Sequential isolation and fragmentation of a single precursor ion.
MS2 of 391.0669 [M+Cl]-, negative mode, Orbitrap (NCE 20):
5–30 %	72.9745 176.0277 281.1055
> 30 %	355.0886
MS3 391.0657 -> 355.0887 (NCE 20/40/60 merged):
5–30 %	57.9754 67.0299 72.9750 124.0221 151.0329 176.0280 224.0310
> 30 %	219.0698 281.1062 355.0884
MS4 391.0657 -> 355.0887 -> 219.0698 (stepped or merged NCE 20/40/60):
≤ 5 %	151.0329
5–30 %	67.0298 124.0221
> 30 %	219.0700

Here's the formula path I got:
C14H20ClN4O3S2- -(ClH)-> C14H19N4O3S2-
FORMULA	C14H20N4O3S2
SMILES	Cc1sc2nc(SCC(=O)NCCOCCO)nc(N)c2c1C
